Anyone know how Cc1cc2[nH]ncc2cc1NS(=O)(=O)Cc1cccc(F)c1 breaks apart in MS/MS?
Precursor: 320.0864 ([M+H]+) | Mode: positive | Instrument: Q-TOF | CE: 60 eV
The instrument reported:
high (30-100%): 105.0451; 119.0607; 120.0684; 146.0718
mid (5-30%): 93.0575; 103.0421; 129.0453; 130.0527
CCS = 173.9
